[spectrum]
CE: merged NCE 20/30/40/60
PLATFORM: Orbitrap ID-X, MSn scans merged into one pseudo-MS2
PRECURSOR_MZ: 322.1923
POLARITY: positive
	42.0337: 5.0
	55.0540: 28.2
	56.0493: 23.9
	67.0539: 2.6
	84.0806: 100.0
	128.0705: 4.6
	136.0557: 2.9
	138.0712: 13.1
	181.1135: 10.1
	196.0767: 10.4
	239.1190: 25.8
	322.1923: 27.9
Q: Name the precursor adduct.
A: [M+H]+
Q: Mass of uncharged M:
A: 321.1853
Q: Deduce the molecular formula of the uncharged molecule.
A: C17H24FN3O2
Q: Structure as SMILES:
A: N1(C(=O)COC2CCNCC2)CCN(c2ccc(F)cc2)CC1
